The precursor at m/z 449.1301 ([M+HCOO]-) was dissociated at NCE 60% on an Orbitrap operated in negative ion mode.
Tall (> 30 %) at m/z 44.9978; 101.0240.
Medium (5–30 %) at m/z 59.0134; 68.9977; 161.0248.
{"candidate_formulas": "C17H24O11 (+0.1 ppm), C19H18F6N2O (-1.1 ppm), C12H27ClFN6O2PS (-1.8 ppm); 80 CHNOPSFCl formulas within 5 ppm", "formula": "C17H24O11", "fragments": "161.0248 C9H5O3-, 101.0240 C4H5O3-, 68.9977 C3HO2-, 59.0134 C2H3O2-, 44.9978 CHO2-", "class": "Lipids and lipid-like molecules > Prenol lipids > Terpene glycosides", "np_class": "Terpenoids; Monoterpenoids; Iridoids monoterpenoids", "groups": "ester, alcohol, methoxy, glycoside", "smiles": "COC(=O)C1=COC(OC2OC(CO)C(O)C(O)C2O)C2C(CO)=CC(O)C12", "main_family": "Rubiaceae"}
